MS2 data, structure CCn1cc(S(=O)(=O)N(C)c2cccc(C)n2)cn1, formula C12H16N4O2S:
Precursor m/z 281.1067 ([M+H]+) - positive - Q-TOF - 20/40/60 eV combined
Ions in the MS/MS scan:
65.0388 3
66.0466 4
78.0338 3 C5H4N+
80.0496 3 C5H6N+
92.0496 15 C6H6N+
93.0574 99 C6H7N+
94.0651 68 C6H8N+
121.0765 51 C7H9N2+
122.0842 100 C7H10N2+
137.0711 2
159.0230 17 C5H7N2O2S+
185.0383 4 C7H9N2O2S+
281.1074 76 C12H17N4O2S+
